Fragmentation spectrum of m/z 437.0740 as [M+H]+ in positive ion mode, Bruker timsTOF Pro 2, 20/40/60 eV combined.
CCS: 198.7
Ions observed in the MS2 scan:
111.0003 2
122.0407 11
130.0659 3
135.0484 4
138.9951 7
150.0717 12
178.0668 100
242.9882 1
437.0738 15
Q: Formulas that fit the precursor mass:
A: C20H18ClFN2O4S (+1.7 ppm), C13H17F4N2O8P (+2.0 ppm), C25H12N2O6 (-6.4 ppm); 348 CHNOPSFCl formulas within 10 ppm
Q: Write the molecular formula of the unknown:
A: C20H18ClFN2O4S
Q: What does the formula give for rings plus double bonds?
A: 12
Q: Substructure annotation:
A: amide, lactam, sulfone, benzene ring, aryl fluoride, aryl chloride
Q: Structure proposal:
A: O=C1CC(NC(=O)C2(S(=O)(=O)c3ccc(Cl)cc3)CC2)CN1c1ccccc1F
